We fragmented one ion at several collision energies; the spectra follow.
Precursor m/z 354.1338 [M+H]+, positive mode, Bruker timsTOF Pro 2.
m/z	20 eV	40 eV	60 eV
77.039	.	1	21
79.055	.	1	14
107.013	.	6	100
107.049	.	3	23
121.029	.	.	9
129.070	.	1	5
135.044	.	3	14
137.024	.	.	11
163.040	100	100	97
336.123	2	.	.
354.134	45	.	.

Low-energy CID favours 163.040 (C9H7O3+), whereas high-energy CID favours 107.013 (C6H3O2+).
FORMULA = C20H19NO5
SMILES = O=C(O)C1CN(C(=O)c2cccc3c2OCCO3)CC1c1ccccc1
